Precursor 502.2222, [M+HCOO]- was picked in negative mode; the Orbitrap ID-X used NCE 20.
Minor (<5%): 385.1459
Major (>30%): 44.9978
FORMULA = C24H32ClN5O2
CLASS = Organoheterocyclic compounds > Diazinanes > Piperazines
NAME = Ipatasertib
SMILES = CC(C)NCC(C(=O)N1CCN(c2ncnc3c2C(C)CC3O)CC1)c1ccc(Cl)cc1
